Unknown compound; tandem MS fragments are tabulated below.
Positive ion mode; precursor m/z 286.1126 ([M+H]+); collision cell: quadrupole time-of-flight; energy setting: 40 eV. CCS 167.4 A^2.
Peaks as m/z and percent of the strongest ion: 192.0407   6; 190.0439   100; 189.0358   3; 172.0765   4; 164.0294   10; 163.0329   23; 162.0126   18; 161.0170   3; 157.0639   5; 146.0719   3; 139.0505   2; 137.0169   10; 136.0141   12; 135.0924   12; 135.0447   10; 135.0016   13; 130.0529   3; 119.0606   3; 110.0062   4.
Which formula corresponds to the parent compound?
C14H15N5S
2D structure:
Cc1cc(C)n(C2CN(c3ncnc4sccc34)C2)n1
State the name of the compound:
3,5-dimethyl-1-(1-{thieno[2,3-d]pyrimidin-4-yl}azetidin-3-yl)-1H-pyrazole
